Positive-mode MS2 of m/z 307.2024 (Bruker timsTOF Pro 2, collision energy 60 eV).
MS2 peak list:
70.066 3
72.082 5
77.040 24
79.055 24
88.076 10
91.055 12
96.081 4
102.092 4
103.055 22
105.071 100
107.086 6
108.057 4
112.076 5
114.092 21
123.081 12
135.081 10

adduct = [M+H]+
formula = C17H26N2O3
rdbe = 6
name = 3-(3,5-dimethylphenoxy)-N-[(4-methylmorpholin-2-yl)methyl]propanamide
smiles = Cc1cc(C)cc(OCCC(=O)NCC2CN(C)CCO2)c1
